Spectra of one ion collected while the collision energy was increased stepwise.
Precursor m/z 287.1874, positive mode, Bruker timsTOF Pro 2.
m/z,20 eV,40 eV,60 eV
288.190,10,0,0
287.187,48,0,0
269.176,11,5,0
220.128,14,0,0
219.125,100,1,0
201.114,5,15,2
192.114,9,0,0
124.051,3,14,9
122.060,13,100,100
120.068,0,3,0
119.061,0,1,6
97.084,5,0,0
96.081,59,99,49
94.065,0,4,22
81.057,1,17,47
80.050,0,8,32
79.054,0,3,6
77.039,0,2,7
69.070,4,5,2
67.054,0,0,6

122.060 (C7H8NO+) becomes the base peak at high energy, while 219.125 (C11H15N4O+) holds that role at low energy.
Q: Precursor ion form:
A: [M+H]+
Q: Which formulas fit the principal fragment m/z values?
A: 269.176 C16H21N4+; 219.125 C11H15N4O+; 201.114 C11H13N4+; 124.051 C5H6N3O+; 122.060 C7H8NO+; 96.081 C6H10N+; 94.065 C6H8N+; 81.057 C5H7N+
Q: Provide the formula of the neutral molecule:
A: C16H22N4O
Q: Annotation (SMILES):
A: Cc1cc(NC(=O)c2ccc(C)n2C)nn1C(C)C1CC1
Q: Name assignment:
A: N-[1-(1-cyclopropylethyl)-5-methyl-1H-pyrazol-3-yl]-1,5-dimethyl-1H-pyrrole-2-carboxamide
